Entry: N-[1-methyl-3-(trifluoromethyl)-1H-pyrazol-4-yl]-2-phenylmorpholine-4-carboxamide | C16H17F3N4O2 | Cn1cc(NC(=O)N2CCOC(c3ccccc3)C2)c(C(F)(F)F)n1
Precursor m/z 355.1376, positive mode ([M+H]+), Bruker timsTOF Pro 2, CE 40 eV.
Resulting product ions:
(69.034, 6)
(91.055, 20)
(103.054, 13)
(105.070, 32)
(117.058, 10)
(117.071, 13)
(118.066, 20)
(119.073, 41)
(120.081, 47)
(127.055, 4)
(128.062, 9)
(129.070, 26)
(130.068, 10)
(131.073, 13)
(144.082, 9)
(146.097, 29)
(164.108, 100)
(172.032, 44)
(175.062, 4)
(286.070, 4)
CCS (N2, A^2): 180.6
